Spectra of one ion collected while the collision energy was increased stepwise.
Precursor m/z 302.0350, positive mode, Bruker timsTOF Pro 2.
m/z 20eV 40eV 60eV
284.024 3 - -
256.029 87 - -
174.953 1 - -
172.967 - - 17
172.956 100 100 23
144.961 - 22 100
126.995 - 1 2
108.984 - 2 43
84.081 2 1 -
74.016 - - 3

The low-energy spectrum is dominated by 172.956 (C7H3Cl2O+), the high-energy spectrum by 144.961 (C6H3Cl2+).
Adduct: [M+H]+
Fragments: 256.029 C12H12Cl2NO+; 172.956 C7H3Cl2O+; 144.961 C6H3Cl2+; 108.984 C6H2Cl+
Formula: C13H13Cl2NO3
Smiles: O=C(NC1(C(=O)O)CCCC1)c1cccc(Cl)c1Cl
